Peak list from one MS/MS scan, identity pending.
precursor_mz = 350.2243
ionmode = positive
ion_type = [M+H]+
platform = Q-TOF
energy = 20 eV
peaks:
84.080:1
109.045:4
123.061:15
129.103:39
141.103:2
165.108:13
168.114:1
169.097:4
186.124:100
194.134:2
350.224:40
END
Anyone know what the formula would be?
C19H28FN3O2
Does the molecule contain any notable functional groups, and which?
amide; lactam; secondary amine; benzene ring; aryl fluoride
Can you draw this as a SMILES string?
CC(C)(C)C(NCC(=O)NC1CCCCNC1=O)c1cccc(F)c1
